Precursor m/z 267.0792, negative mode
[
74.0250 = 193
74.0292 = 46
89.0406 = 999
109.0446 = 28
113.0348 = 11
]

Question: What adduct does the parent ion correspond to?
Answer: [M-H]-
Question: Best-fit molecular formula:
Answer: C12H13FN2O4
Question: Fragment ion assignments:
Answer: 74.0250 C2H4NO2-
Question: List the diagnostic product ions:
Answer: 74.0250 = glycinate
Question: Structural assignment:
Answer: Cc1ccc(F)c(C(=O)NCC(=O)NCC(=O)O)c1
Question: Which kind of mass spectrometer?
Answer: Bruker timsTOF Pro 2
Question: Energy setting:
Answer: 60 eV
Question: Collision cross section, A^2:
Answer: 162.2
